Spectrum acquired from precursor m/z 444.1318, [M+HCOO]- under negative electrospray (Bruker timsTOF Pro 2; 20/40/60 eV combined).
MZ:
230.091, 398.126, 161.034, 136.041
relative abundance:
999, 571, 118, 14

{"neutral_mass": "399.1341", "candidate_formulas": "C17H20F3N5OS (-1.2 ppm), C11H19F6N5O4 (-1.3 ppm), C18H22FNO8 (+1.6 ppm), C19H18FN5O4 (-1.7 ppm), C13H20F3N5O6 (-7.4 ppm); 136 CHNOPSFCl formulas within 10 ppm", "formula": "C17H20F3N5OS", "smiles": "c1nc(CCNC(=O)N2CCN(c3ccc(C(F)(F)F)cn3)CC2)sc1C"}
